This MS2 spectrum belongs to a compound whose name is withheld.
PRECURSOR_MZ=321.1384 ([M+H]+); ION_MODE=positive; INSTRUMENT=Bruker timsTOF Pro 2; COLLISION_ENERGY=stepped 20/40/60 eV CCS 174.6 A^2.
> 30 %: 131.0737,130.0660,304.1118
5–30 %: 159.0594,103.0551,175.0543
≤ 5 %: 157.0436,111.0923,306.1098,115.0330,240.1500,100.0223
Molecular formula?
C15H20N4O2S
Groups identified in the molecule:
primary amine; sulfonamide; benzene ring; imidazole
Report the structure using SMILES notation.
CCn1cc(S(=O)(=O)NC2Cc3ccccc3C2N)nc1C
